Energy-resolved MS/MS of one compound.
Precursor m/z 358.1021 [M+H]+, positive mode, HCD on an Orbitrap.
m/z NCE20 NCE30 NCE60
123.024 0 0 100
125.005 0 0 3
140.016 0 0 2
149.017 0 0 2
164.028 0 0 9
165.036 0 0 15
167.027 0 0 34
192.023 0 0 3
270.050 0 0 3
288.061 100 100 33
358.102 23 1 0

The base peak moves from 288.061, C14H11FN3OS+, at the lowest energy to 123.024, C7H4FO+, at the highest.
Top-ranked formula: C18H16FN3O2S. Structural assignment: CCCC(=O)Nc1nc2ccc(NC(=O)c3ccccc3F)cc2s1. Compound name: N-[2-(butyrylamino)-1,3-benzothiazol-6-yl]-2-fluorobenzamide.
